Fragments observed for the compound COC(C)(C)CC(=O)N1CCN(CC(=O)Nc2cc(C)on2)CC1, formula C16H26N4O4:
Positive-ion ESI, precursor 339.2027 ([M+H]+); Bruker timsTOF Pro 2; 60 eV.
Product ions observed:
70.067 121 C4H8N+
82.066 76 C5H8N+
83.050 73 C5H7O+
84.069 116 C4H8N2+
99.093 999 C5H11N2+
125.035 73 C5H5N2O2+
125.072 300 C6H9N2O+
153.067 78 C7H9N2O2+
Collision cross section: 185.7
